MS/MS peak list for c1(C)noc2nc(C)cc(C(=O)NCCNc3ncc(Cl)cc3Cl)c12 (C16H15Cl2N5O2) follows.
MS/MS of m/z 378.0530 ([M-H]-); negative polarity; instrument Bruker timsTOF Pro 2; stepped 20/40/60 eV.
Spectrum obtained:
strong, 30-100%: [124.991; 160.968; 378.054]
medium, 5-30%: [106.030; 147.056; 229.989]
weak, 0-5%: [190.062; 216.078; 351.042]
